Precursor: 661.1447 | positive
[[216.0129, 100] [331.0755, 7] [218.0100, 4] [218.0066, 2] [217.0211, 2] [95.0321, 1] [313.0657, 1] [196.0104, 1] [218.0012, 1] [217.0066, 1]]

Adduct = [2M+H]+
Formula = C13H15FN2O5S
Precursor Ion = C26H31F2N4O10S2+
Fragments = 216.0129 C8H7FNO3S+
Groups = carboxylic acid; amide; sulfonamide; benzene ring; pyrrolidine; aryl fluoride
Smiles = CNS(=O)(=O)c1cc(C(=O)N2CCC(C(=O)O)C2)ccc1F
Name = 1-[4-fluoro-3-(methylsulfamoyl)benzoyl]pyrrolidine-3-carboxylic acid
Instrument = Bruker timsTOF Pro 2
Collision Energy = 60 eV
Ccs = 230.3
